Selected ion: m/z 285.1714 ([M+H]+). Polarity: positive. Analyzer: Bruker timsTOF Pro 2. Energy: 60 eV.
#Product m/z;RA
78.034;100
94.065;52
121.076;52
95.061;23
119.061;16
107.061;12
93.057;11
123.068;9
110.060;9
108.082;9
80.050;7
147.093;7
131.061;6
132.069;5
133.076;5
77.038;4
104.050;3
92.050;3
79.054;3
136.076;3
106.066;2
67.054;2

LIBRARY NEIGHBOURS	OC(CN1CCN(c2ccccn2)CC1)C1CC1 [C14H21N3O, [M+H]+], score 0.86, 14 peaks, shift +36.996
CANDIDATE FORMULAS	C16H20N4O (+1.5 ppm), C12H25FO6 (+2.1 ppm), C13H21FN4O2 (-2.6 ppm), C10H25ClN4O3 (+9.2 ppm); 17 CHNOPSFCl formulas within 10 ppm
FORMULA	C16H20N4O
FRAGMENTS	121.076 C7H9N2+; 119.061 C7H7N2+; 95.061 C5H7N2+; 94.065 C6H8N+; 78.034 C5H4N+
SMILES	c1cccnc1N1CCN(Cc2ccn(C)c(=O)c2)CC1
